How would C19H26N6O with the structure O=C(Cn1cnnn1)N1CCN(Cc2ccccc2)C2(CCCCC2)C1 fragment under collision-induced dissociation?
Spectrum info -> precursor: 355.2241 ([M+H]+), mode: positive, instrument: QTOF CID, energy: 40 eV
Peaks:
<mz>91.0555 93.0709 95.0867 98.0723 108.0814 122.0971 124.1133 126.0673 134.0972 136.1132 138.1282 141.0784 177.1388 192.1505 219.1368 220.1453</mz>
<h>100.0 2.2 12.6 7.9 3.5 2.5 2.4 10.3 5.7 8.9 3.3 8.4 2.2 2.2 2.4 26.1</h>
